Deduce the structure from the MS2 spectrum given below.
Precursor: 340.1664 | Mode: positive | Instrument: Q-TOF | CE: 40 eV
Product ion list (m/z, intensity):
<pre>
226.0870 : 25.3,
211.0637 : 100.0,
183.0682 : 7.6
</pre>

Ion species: [M+H]+. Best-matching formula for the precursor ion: C19H22N3O3+. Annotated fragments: 226.0870 C14H12NO2+, 211.0637 C13H9NO2+, 183.0682 C12H9NO+. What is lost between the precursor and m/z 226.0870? C5H10N2O. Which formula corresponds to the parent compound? C19H21N3O3. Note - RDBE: 11. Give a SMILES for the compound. COc1ccccc1Nc1ccccc1C(=O)NC1CCC(=O)NC1.
